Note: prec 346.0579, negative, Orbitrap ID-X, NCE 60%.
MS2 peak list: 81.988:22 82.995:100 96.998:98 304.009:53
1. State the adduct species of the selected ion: [M-H]-
2. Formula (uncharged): C17H17NO3S2
3. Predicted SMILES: CC1CCc2oc3ccc(NS(=O)(=O)c4cccs4)cc3c2C1
